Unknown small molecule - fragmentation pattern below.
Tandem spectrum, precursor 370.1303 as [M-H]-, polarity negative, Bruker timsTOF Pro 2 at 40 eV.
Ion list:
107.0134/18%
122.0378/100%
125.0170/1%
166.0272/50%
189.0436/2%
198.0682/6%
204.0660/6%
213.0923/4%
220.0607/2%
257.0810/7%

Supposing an [M-H]- ion, M works out to 370.1303 + 1.0073 = 371.1376 Da.
Considering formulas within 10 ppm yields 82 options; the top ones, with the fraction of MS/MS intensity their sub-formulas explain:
C11H23FN5O6P +1.6 ppm, 100%
C20H21NO6 +1.9 ppm, 99%
C14H22N5O5P +4.6 ppm, 100%
C18H18FN5O3 -4.8 ppm, 100%
Tied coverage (C20H21NO6 / C14H22N5O5P). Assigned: C20H21NO6 | +1.9 ppm | RDBE 11
Fragment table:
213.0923 C14H13O2-, loss of C6H7NO4
204.0660 C11H10NO3-, loss of C9H10O3
198.0682 C13H10O2-, loss of C7H10NO4
122.0378 C7H6O2-, loss of C13H14NO4
For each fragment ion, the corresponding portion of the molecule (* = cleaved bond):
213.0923 *c1ccc(OCc2ccccc2)c(OC)c1
198.0682 *Oc1cc(*)ccc1OCc1ccccc1
122.0378 *Oc1ccc(*)cc1OC
So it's COc1cc(C(=O)N2CCOCC2C(=O)O)ccc1OCc1ccccc1, which fits C20H21NO6.
